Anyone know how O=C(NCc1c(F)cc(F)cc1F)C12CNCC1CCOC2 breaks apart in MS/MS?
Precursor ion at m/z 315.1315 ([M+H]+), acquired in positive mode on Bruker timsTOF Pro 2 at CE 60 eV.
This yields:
above 30% of base peak: 145.0264; 82.0662; 97.0655; 79.0551
5-30%: 77.0394; 80.0514; 94.0656; 93.0582; 96.0817; 108.0817; 81.0709; 126.0919
Ion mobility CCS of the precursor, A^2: 171.3
